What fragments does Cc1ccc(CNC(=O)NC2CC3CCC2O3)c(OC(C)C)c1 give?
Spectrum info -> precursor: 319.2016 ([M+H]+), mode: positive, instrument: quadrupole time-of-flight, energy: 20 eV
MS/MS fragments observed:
163.112=1.00
121.065=0.41
114.092=0.10
319.202=0.05
169.098=0.02
